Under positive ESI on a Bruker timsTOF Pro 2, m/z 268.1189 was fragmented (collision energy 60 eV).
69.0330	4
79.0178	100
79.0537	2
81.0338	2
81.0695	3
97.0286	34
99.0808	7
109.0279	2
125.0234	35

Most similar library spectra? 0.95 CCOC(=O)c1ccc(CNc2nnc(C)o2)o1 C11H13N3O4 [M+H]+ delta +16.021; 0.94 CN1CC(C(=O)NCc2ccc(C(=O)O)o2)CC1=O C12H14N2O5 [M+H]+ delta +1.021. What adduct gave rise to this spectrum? [M+H]+. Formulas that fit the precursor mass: C14H13N5O (-1.4 ppm), C13H17NO5 (+3.6 ppm), C12H18N3O2P (-7.6 ppm); 15 CHNOPSFCl formulas within 10 ppm. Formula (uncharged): C13H17NO5. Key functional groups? carboxylic acid; amide; furan. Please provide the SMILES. CC1(C(=O)NCc2ccc(C(=O)O)o2)CCCOC1.
